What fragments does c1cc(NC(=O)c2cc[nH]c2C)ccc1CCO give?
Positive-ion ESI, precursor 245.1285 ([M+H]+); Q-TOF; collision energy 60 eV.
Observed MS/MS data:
**+++, > 30 %** 108.0450 [C6H6NO+]
**++, 5–30 %** 80.0506 [C5H6N+] 77.0395 [C6H5+] 93.0573 [C6H7N+]
**+, ≤ 5 %** 103.0550 [C8H7+] 82.0657 [C5H8N+] 120.0812 [C8H10N+] 91.0553 [C7H7+] 119.0740 [C8H9N+] 106.0662 [C7H8N+] 94.0654 [C6H8N+]
